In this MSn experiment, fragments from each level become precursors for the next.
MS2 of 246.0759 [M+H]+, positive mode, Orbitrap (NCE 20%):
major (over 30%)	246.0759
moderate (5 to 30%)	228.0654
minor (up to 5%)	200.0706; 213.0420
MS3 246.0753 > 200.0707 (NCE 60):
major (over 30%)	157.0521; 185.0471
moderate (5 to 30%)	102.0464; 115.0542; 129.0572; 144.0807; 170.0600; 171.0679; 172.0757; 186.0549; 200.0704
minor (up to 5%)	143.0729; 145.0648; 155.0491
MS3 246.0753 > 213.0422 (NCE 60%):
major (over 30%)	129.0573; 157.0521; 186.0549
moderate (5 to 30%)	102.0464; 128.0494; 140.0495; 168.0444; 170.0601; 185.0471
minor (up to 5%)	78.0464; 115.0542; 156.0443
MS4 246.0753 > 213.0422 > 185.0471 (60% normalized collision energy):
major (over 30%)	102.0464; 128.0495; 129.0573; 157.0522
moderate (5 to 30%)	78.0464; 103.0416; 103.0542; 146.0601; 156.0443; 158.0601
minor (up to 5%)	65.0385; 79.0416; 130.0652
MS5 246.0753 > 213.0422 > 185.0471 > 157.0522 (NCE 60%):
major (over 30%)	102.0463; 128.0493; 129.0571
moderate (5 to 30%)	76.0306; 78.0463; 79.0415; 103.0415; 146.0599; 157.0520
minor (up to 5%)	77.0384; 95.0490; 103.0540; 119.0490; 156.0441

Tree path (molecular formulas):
C13H12NO4+ -(CH2O2)-> C12H10NO2+
C13H12NO4+ -(CH5O)-> C12H7NO3+ -(CO)-> C11H7NO2+ -(CO)-> C10H7NO+
Formula	C13H11NO4
Smiles	COc1ccccc1-n1cc(C(=O)O)ccc1=O
